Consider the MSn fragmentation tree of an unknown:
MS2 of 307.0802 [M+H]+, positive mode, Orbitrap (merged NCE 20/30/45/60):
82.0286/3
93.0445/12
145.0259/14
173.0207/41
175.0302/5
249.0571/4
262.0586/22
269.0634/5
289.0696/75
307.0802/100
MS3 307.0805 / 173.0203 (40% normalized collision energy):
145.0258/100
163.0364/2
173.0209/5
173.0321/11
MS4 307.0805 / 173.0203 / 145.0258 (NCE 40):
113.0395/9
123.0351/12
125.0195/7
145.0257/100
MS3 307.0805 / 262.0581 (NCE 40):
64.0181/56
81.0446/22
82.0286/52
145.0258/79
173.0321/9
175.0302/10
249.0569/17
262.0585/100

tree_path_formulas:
C14H10F3N4O+, minus C6H6N4 gives C8H4F3O+, minus CO gives C7H4F3+
C14H10F3N4O+, minus CH3NO gives C13H7F3N3+
Question: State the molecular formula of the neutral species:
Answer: C14H9F3N4O
Question: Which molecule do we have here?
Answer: N-{[1,2,4]TRIAZOLO[4,3-A]PYRIDIN-8-YL}-3-(TRIFLUOROMETHYL)BENZAMIDE
Question: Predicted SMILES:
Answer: O=C(Nc1cccn2cnnc12)c1cccc(C(F)(F)F)c1
